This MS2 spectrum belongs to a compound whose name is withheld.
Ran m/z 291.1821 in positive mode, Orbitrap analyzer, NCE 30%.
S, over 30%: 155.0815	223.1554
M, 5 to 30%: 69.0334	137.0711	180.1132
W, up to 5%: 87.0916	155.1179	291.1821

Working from [M+H]+: M = 291.1821 - 1.0073 = 290.1748 Da.
Even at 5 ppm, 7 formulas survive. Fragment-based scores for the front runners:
C15H22N4O2 +1.9 ppm, 100%
C12H23FN4O3 -2.1 ppm, 32%
C15H30OS2 +3.5 ppm, 65%
C10H23ClN8 +4.8 ppm, 70%
Flag: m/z 69.0334 has no C10H23ClN8-derived formula; C15H22N4O2 gives C4H5O+.
Since C15H22N4O2 explains more fragment intensity than any rival, it was chosen (+1.9 ppm, RDBE 7).
Fragment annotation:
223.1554 C11H19N4O+, loss of C4H4O
180.1132 C9H14N3O+, loss of C6H9NO
155.0815 C7H11N2O2+, loss of C8H12N2
137.0711 C7H9N2O+, loss of C8H14N2O
69.0334 C4H5O+, loss of C11H18N4O
Which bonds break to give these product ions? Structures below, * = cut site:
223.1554 *N1CCN(C(=O)c2cc(C(C)C)[nH]n2)CC1
137.0711 *C(=O)c1cc(C(C)C)[nH]n1
69.0334 *C(=O)C1CC1
Structure: C1CN(C(=O)c2cc(C(C)C)[nH]n2)CCN1C(=O)C1CC1 (C15H22N4O2).
